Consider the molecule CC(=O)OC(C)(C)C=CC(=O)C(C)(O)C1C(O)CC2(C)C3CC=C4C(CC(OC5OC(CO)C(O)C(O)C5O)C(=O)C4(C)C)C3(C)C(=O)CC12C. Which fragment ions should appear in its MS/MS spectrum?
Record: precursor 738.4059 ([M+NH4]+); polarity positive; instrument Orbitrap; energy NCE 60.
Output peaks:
> 67.0540 1000,
> 91.0539 262,
> 93.0696 342,
> 95.0489 802,
> 97.0646 435,
> 105.0696 574,
> 107.0852 372,
> 111.0802 459,
> 119.0853 504,
> 123.0803 353,
> 131.0851 256,
> 133.1010 409,
> 135.0802 295,
> 145.1010 487,
> 147.1166 385,
> 157.1009 369,
> 159.1168 460,
> 161.0960 348,
> 171.1168 345,
> 175.1119 289
